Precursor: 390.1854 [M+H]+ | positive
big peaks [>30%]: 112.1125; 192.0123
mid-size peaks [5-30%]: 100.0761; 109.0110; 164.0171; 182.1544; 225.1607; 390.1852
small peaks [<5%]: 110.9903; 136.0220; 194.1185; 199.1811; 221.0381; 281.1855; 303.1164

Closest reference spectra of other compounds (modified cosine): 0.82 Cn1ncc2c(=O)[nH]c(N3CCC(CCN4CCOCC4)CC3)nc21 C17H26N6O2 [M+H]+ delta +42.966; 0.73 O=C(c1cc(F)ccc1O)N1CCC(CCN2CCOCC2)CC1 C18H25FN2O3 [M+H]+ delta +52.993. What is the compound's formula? C20H27N3O3S. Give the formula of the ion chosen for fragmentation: C20H28N3O3S+. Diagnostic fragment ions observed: 100.0761 = methylene-morpholinium. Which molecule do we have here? 1-{4-[2-(morpholin-4-yl)ethyl]piperidin-1-yl}-2-[2-(thiophen-2-yl)-1,3-oxazol-4-yl]ethan-1-one. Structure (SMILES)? O=C(Cc1coc(-c2cccs2)n1)N1CCC(CCN2CCOCC2)CC1. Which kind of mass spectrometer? Bruker timsTOF Pro 2. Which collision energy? 40 eV. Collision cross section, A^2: 182.8.
